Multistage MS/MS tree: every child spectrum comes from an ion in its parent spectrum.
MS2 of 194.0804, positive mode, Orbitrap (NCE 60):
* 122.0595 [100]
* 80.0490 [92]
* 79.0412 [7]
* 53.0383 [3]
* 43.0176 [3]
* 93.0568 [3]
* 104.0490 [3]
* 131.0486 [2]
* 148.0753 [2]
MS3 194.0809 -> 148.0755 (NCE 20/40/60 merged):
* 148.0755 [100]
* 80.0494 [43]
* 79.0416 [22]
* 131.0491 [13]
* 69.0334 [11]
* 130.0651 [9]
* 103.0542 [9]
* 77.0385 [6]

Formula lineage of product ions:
C10H12NO3+ -(CH2O2)-> C9H10NO+
adduct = [M+H]+
formula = C10H11NO3
smiles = O=C(O)C1CC(O)(c2cccnc2)C1
